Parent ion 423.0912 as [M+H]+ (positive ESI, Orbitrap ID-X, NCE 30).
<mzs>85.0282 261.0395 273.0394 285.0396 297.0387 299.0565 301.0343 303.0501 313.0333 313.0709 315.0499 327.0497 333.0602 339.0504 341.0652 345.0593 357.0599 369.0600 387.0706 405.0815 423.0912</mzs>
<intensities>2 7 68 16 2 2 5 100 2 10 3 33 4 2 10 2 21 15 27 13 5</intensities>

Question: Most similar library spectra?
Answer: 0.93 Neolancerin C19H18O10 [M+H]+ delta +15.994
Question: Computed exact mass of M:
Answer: 422.0849
Question: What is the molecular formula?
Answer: C19H18O11
Question: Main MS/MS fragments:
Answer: 387.0706 C19H15O9+; 357.0599 C18H13O8+; 327.0497 C17H11O7+; 303.0501 C15H11O7+; 273.0394 C14H9O6+
Question: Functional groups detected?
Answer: phenol, alcohol, benzene ring
Question: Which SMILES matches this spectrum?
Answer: O=c1c2cc(O)c(O)cc2oc2c(C3OC(CO)C(O)C(O)C3O)c(O)cc(O)c12
Question: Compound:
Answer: Isomangiferin
